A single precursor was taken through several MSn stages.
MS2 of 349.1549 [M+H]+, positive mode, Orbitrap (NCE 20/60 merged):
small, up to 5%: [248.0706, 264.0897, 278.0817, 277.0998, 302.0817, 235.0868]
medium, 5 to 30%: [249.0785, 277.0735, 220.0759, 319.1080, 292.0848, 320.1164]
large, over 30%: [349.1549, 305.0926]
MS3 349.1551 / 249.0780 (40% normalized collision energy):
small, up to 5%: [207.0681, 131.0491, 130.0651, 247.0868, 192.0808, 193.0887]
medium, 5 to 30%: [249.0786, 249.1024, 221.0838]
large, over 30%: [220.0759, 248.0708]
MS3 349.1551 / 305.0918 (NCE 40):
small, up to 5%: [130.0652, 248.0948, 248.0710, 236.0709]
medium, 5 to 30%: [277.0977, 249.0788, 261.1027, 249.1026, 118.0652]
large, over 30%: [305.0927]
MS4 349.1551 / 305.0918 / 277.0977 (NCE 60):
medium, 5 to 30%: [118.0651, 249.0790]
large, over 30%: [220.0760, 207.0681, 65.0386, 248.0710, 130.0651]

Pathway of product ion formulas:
C21H21N2O3+, minus C5H10NO gives C16H11NO2+
C21H21N2O3+, minus C3H8 gives C18H13N2O3+, minus CO gives C17H13N2O2+
Empirical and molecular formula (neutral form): C21H20N2O3
Assigned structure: CCN(CC)c1cc2oc(=O)c(-c3nc4ccccc4o3)cc2cc1C
Name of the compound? EMI56
